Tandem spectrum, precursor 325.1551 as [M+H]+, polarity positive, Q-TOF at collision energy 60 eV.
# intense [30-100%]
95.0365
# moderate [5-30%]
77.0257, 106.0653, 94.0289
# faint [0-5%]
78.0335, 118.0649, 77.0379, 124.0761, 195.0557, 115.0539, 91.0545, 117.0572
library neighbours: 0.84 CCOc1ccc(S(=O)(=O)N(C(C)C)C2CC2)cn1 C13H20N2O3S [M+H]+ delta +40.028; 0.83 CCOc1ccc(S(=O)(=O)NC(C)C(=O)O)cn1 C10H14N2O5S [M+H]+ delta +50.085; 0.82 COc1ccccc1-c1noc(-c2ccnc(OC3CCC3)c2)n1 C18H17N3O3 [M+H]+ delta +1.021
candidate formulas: C19H20N2O3 (+1.3 ppm), C13H26Cl2N4O (-1.7 ppm), C16H27ClF2S (-3.6 ppm), C14H29ClN2S2 (+5.4 ppm), C12H25N2O6P (+8.6 ppm); 42 CHNOPSFCl formulas within 10 ppm
formula: C19H20N2O3
fragments: 106.0653 C7H8N+; 95.0365 C5H5NO+; 94.0289 C5H4NO+; 78.0335 C5H4N+; 77.0257 C5H3N+
diagnostic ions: 77.0379 = phenyl
smiles: C=CCN(C(=O)c1ccnc(OC2CCOC2)c1)c1ccccc1
